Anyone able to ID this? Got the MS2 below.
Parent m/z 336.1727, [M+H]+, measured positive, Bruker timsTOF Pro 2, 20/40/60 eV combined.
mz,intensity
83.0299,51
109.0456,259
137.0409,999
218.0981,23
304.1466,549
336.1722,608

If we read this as [M+H]+, the neutral should be 336.1727 - 1.0073 = 335.1654 Da.
formula_candidates=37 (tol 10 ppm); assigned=C17H22FN3O3; error=+2.7 ppm; rdbe=8
Interpreting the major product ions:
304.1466 C16H19FN3O2+, loss of methanol (CH4O)
137.0409 C8H6FO+, loss of C9H17N3O2
109.0456 C7H6F+, loss of C10H17N3O3; fluorobenzyl
Rough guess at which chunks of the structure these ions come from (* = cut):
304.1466 *CCN1C(=O)NC2CN(C(=O)c3cc(C)ccc3F)CCC21
137.0409 *C(=O)c1cc(C)ccc1F
109.0456 *c1cc(C)ccc1F
Verdict: COCCN1C(=O)NC2CN(C(=O)c3cc(C)ccc3F)CCC21 (formula C17H22FN3O3).
